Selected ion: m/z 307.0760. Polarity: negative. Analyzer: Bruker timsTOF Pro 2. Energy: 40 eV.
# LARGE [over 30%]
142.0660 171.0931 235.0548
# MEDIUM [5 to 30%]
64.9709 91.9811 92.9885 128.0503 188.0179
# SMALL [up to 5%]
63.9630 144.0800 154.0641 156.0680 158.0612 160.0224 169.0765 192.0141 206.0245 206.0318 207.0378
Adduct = [M-H]-
Formula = C14H16N2O4S
Smiles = Cc1ccc2cccnc2c1S(=O)(=O)N(C)CCC(=O)O
Name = 3-(N-methyl-7-methylquinoline-8-sulfonamido)propanoic acid
